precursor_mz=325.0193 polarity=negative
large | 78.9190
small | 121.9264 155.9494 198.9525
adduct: [M-H]-
formula: C13H15BrN2O3
precursor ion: C13H14BrN2O3-
fragments: 78.9190 Br-
smiles: O=C(NCC(CC1CC1)C(=O)O)c1ccncc1Br
name: 3-[(3-bromopyridin-4-yl)formamido]-2-(cyclopropylmethyl)propanoic acid
instrument: Bruker timsTOF Pro 2
collision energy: 40 eV
ccs: 169.7
